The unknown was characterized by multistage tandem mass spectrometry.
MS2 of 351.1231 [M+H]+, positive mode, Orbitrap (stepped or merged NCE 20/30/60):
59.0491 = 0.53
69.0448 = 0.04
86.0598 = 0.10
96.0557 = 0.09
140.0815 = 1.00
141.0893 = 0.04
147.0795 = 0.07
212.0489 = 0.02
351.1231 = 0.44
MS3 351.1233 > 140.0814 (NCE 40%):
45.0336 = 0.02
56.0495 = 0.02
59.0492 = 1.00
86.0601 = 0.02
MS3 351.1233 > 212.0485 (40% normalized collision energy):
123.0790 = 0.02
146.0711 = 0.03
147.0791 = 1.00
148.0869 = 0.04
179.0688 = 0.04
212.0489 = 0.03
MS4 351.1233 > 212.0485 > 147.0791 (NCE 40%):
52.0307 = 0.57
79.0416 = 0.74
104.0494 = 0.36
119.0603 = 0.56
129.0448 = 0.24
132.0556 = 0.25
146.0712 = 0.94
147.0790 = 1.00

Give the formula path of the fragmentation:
C14H19N6O3S+ -(C8H9N3O2S)-> C6H10N3O+
C14H19N6O3S+ -(C6H9N3O)-> C8H10N3O2S+ -(HO2S)-> C8H9N3+
Composition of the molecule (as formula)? C14H18N6O3S
Proposed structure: COCCn1cc(NS(=O)(=O)c2cnc3c(c2)c(C)nn3C)cn1
